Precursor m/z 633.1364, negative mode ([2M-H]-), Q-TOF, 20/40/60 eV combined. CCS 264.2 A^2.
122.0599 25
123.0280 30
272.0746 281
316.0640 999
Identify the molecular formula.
C16H15NO4S
What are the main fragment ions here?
316.0640 C16H14NO4S-, 272.0746 C15H14NO2S-
How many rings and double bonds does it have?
10
Detected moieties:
carboxylic acid; amide; methoxy; benzene ring; thiophene
In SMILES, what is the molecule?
COc1cc(NC(=O)C2CC2c2ccsc2)ccc1C(=O)O
Exam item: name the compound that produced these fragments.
rac-2-methoxy-4-[(1R,2R)-2-(thiophen-3-yl)cyclopropaneamido]benzoic acid
